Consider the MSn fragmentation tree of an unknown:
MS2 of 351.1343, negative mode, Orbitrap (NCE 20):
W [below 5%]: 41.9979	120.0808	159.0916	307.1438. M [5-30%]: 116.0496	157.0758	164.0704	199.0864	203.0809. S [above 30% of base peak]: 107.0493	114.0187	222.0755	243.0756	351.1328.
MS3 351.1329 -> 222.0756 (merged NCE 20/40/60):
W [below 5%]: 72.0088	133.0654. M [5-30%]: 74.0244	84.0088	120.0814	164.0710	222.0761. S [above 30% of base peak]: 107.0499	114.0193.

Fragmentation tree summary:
C20H19N2O4- -(C9H7N)-> C11H12NO4-
adduct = [M-H]-
formula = C20H20N2O4
class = Organic acids and derivatives > Carboxylic acids and derivatives > Amino acids, peptides, and analogues
smiles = Cc1ccccc1OCC(=O)NC(Cc1c[nH]c2ccccc12)C(=O)O
